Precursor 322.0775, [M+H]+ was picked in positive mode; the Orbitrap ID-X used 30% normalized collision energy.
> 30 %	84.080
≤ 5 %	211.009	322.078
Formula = C15H16ClN3OS
Rdbe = 9
Smiles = O=C(CN1CCCC1)Nc1nc(-c2ccc(Cl)cc2)cs1
